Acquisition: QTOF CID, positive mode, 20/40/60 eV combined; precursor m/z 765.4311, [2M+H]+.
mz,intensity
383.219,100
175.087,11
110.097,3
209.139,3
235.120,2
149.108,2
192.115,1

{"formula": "C20H26N6O2", "smiles": "Cn1c(C2C(C3CC3)CCN2C(=O)NCc2ccnc(C3CC3)c2)n[nH]c1=O"}
